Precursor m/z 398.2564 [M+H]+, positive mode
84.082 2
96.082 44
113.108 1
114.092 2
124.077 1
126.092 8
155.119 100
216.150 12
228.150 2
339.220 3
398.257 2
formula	C22H31N5O2
groups	amide, tertiary amine, benzene ring, piperidine, pyrazole
smiles	CC(=O)NC1CCCN(CC(=O)Nc2cc(C(C)(C)C)nn2-c2ccccc2)C1
instrument	Bruker timsTOF Pro 2
collision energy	40 eV
ccs	200.5
